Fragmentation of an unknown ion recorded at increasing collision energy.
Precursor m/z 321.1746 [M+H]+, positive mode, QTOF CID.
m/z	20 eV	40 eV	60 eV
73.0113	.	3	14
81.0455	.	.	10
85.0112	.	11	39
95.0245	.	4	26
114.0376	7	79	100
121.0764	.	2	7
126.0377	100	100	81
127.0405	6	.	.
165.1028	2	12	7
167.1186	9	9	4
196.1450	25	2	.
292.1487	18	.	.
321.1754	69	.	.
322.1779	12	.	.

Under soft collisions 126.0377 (C6H8NS+) leads; under hard collisions 114.0376 (C5H8NS+) leads.
Q: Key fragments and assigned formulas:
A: 292.1487 C15H22N3OS+, 196.1450 C10H18N3O+, 165.1028 C9H13N2O+, 126.0377 C6H8NS+, 114.0376 C5H8NS+, 95.0245 C4H3N2O+
Q: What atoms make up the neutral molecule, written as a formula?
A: C16H24N4OS
Q: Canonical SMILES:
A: CCn1nccc1C1OCCC1CNCc1sc(C)nc1C
